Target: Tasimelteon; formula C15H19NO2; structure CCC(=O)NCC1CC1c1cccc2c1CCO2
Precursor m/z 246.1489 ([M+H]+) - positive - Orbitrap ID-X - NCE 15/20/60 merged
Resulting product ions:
HIGH: [173.096 [C12H13O+]]
MID: [70.065 [C4H8N+],105.070 [C8H9+],117.070 [C9H9+],130.078 [C10H10+],131.049 [C9H7O+],133.065 [C9H9O+],144.057 [C10H8O+],145.065 [C10H9O+],158.073 [C11H10O+],190.123 [C12H16NO+],246.149 [C15H20NO2+]]
LOW: [57.033 [C3H5O+],91.054 [C7H7+],115.054 [C9H7+],128.062 [C10H8+],129.070 [C10H9+],145.101 [C11H13+],155.086 [C12H11+],157.065 [C11H9O+]]
